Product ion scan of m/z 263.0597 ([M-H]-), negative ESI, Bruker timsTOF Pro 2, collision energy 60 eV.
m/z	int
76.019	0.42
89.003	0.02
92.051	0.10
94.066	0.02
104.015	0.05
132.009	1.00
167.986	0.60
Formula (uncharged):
C13H13ClN2O2
Propose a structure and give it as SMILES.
N#CC1(C(=O)Nc2ccc(Cl)cc2O)CCCC1
Compound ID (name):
N-(4-chloro-2-hydroxyphenyl)-1-cyanocyclopentane-1-carboxamide
